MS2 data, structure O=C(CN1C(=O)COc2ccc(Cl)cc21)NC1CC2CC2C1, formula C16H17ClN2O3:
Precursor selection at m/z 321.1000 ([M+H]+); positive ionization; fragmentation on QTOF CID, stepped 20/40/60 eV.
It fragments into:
below 5%: 140.0265 [C7H7ClN+]
5-30%: 321.1005 [C16H18ClN2O3+] 79.0542 [C6H7+] 77.0386 [C6H5+] 110.9998 [C6H4Cl+] 113.0154 [C6H6Cl+] 98.0964 [C6H12N+]
above 30% of base peak: 168.0216 [C8H7ClNO+] 196.0164 [C9H7ClNO2+] 81.0699 [C6H9+] 224.0116 [C10H7ClNO3+] 141.0107 [C7H6ClO+]
Ion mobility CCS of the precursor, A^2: 171.8
